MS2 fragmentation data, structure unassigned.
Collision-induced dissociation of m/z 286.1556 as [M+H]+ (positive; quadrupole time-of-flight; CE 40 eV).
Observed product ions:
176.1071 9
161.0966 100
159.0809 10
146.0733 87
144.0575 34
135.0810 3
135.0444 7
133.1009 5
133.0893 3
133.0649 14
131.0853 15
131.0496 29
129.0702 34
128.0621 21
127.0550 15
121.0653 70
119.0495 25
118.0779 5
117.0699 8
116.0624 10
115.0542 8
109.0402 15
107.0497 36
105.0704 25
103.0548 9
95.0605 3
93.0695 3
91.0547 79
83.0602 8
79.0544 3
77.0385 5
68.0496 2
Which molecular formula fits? C16H19N3O2
Q: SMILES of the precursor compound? C1CC(c2ccc(OC)cc2)N(c2nc(C3CC3)no2)C1
